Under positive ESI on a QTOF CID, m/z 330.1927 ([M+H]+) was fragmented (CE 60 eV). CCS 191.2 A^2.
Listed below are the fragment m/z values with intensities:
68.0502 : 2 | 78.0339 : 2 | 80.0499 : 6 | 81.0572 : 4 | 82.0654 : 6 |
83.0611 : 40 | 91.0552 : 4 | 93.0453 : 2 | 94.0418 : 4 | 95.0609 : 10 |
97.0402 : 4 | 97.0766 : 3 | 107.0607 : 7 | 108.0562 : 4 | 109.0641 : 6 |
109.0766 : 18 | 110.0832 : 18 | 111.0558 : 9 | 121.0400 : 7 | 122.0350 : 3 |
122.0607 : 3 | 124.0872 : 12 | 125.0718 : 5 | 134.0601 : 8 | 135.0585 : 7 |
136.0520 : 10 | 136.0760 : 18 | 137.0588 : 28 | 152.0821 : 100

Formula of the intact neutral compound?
C17H23N5O2
Identify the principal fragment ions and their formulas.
152.0821 C7H10N3O+; 136.0760 C8H10NO+; 136.0520 C6H6N3O+; 124.0872 C6H10N3+; 110.0832 C6H10N2+; 109.0766 C6H9N2+; 95.0609 C5H7N2+; 83.0611 C4H7N2+
Sum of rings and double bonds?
9
Suggested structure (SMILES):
c1(O)cccc(N2CCN(C(=O)Nc3c(C)nn(C)c3C)CC2)c1
